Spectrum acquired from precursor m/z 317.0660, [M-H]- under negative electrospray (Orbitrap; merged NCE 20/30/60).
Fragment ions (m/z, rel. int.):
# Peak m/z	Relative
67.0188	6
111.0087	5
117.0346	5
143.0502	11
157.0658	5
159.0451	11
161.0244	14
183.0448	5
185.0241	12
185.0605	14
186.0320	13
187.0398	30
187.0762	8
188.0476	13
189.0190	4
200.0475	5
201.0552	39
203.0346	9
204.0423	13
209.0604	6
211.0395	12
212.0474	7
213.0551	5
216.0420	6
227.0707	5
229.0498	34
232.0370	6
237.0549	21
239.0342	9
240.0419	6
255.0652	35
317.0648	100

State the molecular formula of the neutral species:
C16H14O7
Which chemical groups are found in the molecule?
carboxylic acid, ketone, phenol, benzene ring, epoxide
Title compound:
Nanaomycin E
Annotated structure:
CC1OC(CC(=O)O)CC23OC12C(=O)c1c(O)cccc1C3=O
Reported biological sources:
Streptomyces rosa, Streptomyces hebeiensis
